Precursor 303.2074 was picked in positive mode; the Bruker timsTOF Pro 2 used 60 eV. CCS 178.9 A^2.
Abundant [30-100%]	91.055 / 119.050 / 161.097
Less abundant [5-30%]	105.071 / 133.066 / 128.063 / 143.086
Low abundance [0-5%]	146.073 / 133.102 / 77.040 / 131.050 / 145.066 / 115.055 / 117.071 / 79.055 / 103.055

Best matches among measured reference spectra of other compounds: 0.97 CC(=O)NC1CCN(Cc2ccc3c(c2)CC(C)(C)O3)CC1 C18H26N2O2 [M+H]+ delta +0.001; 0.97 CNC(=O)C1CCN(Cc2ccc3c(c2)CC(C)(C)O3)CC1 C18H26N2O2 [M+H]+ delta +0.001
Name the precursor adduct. [M+H]+
Neutral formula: C18H26N2O2
SMILES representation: c1(CN2CCCC(NC(C)=O)C2)ccc2c(c1)CC(C)(C)O2
